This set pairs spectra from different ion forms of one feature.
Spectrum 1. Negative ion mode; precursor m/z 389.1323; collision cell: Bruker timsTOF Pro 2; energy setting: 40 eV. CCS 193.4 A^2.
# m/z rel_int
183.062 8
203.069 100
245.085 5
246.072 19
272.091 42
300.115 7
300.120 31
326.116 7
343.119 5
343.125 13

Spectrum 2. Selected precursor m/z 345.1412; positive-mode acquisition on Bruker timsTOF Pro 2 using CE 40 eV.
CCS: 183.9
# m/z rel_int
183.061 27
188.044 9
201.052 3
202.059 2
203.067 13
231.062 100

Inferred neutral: 344.1341 from 389.1323 as [M+HCOO]-, 344.1339 from 345.1412 as [M+H]+
1. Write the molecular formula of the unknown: C19H18F2N2O2
2. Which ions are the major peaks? from the [M+HCOO]- precursor, 343.125 C19H17F2N2O2-, 300.120 C18H16F2NO-, 272.091 C16H12F2NO-, 203.069 C13H9F2-, 183.062 C13H8F-
3. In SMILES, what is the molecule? c1(F)cc(C(=O)N2CCC(C(N)=O)C2)ccc1-c1ccc(F)cc1C
4. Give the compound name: 1-{2,4'-difluoro-2'-methyl-[1,1'-biphenyl]-4-carbonyl}pyrrolidine-3-carboxamide
